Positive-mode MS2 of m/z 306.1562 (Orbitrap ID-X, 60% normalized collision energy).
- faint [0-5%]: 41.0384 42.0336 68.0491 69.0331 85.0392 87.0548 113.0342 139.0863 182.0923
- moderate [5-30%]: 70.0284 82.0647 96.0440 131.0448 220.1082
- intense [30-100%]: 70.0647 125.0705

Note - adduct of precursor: [M+H]+. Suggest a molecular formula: C14H19N5O3. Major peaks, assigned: 125.0705 C6H9N2O+, 70.0647 C4H8N+, 70.0284 C3H4NO+. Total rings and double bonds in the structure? 8. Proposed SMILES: Cc1cc(C)nc(OC2CCN(C(=O)N3CCNC3=O)C2)n1.
